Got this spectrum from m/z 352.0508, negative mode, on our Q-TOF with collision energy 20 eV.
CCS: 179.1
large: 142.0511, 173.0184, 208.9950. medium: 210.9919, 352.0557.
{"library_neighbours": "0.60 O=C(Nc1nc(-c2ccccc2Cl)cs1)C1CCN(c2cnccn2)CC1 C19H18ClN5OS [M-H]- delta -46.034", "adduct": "[M-H]-", "candidate_formulas": "C15H19Cl2F2NS (-0.7 ppm), C15H16ClN3O3S (-5.7 ppm), C19H7N5O3 (+9.0 ppm), C11H14F6NO3P (-9.8 ppm); 117 CHNOPSFCl formulas within 10 ppm", "formula": "C15H16ClN3O3S", "precursor_ion": "C15H15ClN3O3S-", "fragments": "208.9950 C9H6ClN2S-; 173.0184 C9H5N2S-; 142.0511 C6H8NO3-", "smiles": "O1CCC(CO)(NC(=O)Nc2cccnc2-c2ccc(Cl)s2)C1", "name": "1-[2-(5-chlorothiophen-2-yl)pyridin-3-yl]-3-[3-(hydroxymethyl)oxolan-3-yl]urea"}
